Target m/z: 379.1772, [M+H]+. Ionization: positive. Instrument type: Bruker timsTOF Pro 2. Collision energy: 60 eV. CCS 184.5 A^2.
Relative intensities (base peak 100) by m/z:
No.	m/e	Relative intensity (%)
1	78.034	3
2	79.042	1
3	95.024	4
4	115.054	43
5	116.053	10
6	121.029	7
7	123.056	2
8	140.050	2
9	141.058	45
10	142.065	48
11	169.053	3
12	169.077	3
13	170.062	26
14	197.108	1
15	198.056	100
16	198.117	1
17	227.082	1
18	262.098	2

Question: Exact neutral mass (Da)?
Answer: 378.1692
Question: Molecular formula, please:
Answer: C21H22N4O3
Question: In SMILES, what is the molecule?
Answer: CCn1cc(C2CN(C(=O)c3ccc(Oc4cccnc4)cc3)CCO2)cn1
